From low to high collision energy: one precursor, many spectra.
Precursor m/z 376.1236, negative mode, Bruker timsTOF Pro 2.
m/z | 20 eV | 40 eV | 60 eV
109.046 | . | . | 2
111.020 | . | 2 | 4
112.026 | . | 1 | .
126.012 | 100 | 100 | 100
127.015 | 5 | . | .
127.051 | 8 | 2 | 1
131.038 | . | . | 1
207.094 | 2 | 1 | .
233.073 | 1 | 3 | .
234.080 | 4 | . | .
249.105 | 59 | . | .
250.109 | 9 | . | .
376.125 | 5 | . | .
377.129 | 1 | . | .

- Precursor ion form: [M-H]-
- Main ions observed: 249.105 C13H14FN2O2-; 126.012 C6H5ClN-
- What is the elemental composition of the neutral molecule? C19H21ClFN3O2
- Structure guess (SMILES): CN(CC(=O)NCCc1ccc(F)cc1)CC(=O)Nc1ccc(Cl)cc1
